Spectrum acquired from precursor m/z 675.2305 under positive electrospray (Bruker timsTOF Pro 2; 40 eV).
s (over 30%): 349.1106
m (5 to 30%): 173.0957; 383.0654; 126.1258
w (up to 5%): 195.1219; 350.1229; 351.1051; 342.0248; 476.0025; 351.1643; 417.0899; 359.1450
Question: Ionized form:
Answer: [2M+Na]+
Question: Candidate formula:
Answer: C17H18N4OS
Question: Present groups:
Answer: amide, pyridine, imidazole, thiazole
Question: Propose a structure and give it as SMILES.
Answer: Cc1csc2nc(CC(=O)NC3CCCc4cnccc43)cn12
